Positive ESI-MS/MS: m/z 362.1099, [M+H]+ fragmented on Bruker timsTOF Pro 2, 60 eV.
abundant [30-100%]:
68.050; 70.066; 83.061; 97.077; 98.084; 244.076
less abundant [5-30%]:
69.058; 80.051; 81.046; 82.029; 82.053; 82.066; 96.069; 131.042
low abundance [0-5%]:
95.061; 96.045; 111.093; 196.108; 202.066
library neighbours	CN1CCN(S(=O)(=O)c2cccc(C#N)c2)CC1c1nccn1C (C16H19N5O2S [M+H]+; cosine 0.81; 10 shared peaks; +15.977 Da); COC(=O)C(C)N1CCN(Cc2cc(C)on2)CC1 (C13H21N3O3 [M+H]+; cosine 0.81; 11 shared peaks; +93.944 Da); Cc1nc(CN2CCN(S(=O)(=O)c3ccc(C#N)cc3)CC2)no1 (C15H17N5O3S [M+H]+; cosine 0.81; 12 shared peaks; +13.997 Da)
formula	C13H17F2N5O3S
fragments	244.076 C9H14N3O3S+; 131.042 C5H5F2N2+; 98.084 C5H10N2+; 97.077 C5H9N2+; 83.061 C4H7N2+; 70.066 C4H8N+; 69.058 C4H7N+; 68.050 C4H6N+
smiles	O=S(=O)(Cc1ccon1)N1CCN(Cc2nccn2C(F)F)CC1
